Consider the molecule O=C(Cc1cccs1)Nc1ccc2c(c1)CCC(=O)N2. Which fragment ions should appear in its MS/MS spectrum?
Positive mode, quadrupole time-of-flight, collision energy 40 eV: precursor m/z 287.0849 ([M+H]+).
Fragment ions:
65.0386 6
97.0113 54 C5H5S+
99.0271 36 C5H7S+
107.0602 5 C6H7N2+
118.0658 9 C8H8N+
121.0769 25 C7H9N2+
133.0766 27 C8H9N2+
143.0606 5 C9H7N2+
145.0773 13 C9H9N2+
147.0560 44 C8H7N2O+
161.0710 55 C9H9N2O+
162.0795 56 C9H10N2O+
164.0718 5
171.0565 23 C10H7N2O+
189.0661 100 C10H9N2O2+
287.0853 19 C15H15N2O2S+
CCS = 174.5
